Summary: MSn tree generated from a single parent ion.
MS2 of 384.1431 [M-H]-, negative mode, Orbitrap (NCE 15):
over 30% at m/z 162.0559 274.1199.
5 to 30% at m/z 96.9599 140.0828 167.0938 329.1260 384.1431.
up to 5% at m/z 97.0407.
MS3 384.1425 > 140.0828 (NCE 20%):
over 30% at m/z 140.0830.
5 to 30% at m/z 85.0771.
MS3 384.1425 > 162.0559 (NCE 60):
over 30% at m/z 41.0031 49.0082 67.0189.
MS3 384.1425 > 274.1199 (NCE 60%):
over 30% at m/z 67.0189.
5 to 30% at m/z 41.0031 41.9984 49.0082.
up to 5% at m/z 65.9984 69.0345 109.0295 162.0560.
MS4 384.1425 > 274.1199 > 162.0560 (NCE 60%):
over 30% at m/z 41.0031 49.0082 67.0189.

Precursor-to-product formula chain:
C17H18N7O4- -(C8H10N6O2)-> C9H8NO2-
C17H18N7O4- -(C3H2N4O)-> C14H16N3O3- -(C5H8N2O)-> C9H8NO2-
- So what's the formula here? C17H19N7O4
- Translate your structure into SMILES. Cc1oc(-c2ccco2)nc1CC(=O)N1CCN(C(=O)Cn2cnnn2)CC1
